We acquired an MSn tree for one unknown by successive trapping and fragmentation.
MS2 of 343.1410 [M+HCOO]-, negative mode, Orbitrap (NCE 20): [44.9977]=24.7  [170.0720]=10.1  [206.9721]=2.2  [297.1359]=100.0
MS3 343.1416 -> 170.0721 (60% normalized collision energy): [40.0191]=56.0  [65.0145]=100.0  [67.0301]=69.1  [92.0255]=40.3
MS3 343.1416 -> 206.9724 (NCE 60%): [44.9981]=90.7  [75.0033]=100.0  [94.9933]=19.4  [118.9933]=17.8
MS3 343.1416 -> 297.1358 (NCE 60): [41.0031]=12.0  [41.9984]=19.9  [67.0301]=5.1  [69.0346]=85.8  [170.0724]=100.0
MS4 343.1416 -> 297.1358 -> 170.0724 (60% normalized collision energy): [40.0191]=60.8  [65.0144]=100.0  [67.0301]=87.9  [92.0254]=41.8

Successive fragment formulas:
C17H19N4O4- -(C7H11NO4)-> C10H8N3-
C17H19N4O4- -(CH2O2)-> C16H17N4O2- -(C6H9NO2)-> C10H8N3-
Formula: C16H18N4O2
Smiles: NC(=O)C1(O)CCN(c2ccnc(-c3ccccc3)n2)CC1
Name: 4-hydroxy-1-(2-phenylpyrimidin-4-yl)piperidine-4-carboxamide
